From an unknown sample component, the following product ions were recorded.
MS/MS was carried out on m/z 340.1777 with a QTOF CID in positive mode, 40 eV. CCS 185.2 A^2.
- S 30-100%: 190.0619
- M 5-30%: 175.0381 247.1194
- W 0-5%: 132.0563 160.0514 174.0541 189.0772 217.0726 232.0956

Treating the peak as [M+H]+ leaves a neutral of 340.1777 - 1.0073 = 339.1704 Da.
Elemental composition C18H21N5O2 (+2.6 ppm, RDBE 11), picked from 33 formulas within 10 ppm.
MS2 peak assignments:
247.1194 C12H15N4O2+, loss of C6H7N
232.0956 C11H12N4O2+, loss of C7H10N
190.0619 C9H8N3O2+, loss of C9H14N2
175.0381 C8H5N3O2+, loss of C10H17N2
132.0563 C7H6N3+, loss of C11H16N2O2
Portions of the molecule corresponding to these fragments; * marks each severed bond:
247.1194 *CC(C)NC(=O)c1cnc2c(cnn2C)c1OC
232.0956 *C(C)NC(=O)c1cnc2c(cnn2C)c1OC
190.0619 *C(=O)c1cnc2c(cnn2C)c1OC
132.0563 *c1cnc2c(cnn2C)c1*
The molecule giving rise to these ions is COc1c(C(=O)NC(C)CNc2ccccc2)cnc2c1cnn2C (C18H21N5O2).
